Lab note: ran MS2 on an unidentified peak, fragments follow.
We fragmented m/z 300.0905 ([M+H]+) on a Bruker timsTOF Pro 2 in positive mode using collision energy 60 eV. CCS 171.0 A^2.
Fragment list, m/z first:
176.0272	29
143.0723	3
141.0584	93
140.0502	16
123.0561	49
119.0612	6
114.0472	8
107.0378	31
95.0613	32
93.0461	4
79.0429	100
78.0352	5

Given [M+H]+, one obtains M = 300.0905 - 1.0073 = 299.0832 Da.
Note: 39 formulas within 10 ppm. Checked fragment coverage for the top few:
C11H11F2N5O3 +0.8 ppm, 100%
C12H15FN3O3P -0.9 ppm, 100%
C16H14ClN3O +2.3 ppm, 99%
C17H9N5O +8.4 ppm, 99%
Both C16H14ClN3O and C11H11F2N5O3 annotate the same product ions, yet the formula is C16H14ClN3O (+2.3 ppm, RDBE 11).
The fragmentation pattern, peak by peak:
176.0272 C10H7ClN+, loss of C6H8N2O
141.0584 C10H7N+, loss of C6H8ClN2O
123.0561 C6H7N2O+, loss of C10H8ClN
95.0613 C5H7N2+, loss of C11H8ClNO
79.0429 C5H5N+, loss of C11H10ClN2O
Annotation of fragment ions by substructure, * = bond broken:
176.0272 *Cc1cc(Cl)cc2cccnc12
141.0584 *Cc1cc(*)cc2cccnc12
123.0561 *Nc1cnccc1CO
95.0613 *Nc1cnccc1*
Answer: C16H14ClN3O, OCc1ccncc1NCc1cc(Cl)cc2cccnc12
